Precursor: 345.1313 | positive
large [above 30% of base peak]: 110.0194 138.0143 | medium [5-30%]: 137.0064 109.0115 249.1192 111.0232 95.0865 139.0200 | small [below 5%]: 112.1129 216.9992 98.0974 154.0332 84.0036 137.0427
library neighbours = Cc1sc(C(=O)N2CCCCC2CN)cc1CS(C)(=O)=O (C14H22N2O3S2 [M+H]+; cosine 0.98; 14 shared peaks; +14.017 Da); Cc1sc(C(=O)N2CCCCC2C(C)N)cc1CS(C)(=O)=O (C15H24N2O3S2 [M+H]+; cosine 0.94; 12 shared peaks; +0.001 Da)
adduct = [M+H]+
formula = C15H24N2O3S2
fragments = 249.1192 C14H19NOS+; 216.9992 C8H9O3S2+; 138.0143 C7H6OS+; 137.0064 C7H5OS+; 112.1129 C7H14N+; 110.0194 C6H6S+; 109.0115 C6H5S+; 95.0865 C7H11+
name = 1-{1-[4-(methanesulfonylmethyl)-5-methylthiophene-2-carbonyl]-3-methylpiperidin-2-yl}methanamine
smiles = Cc1sc(C(=O)N2CCCC(C)C2CN)cc1CS(C)(=O)=O
instrument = Bruker timsTOF Pro 2
collision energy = 60 eV
ccs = 189.1
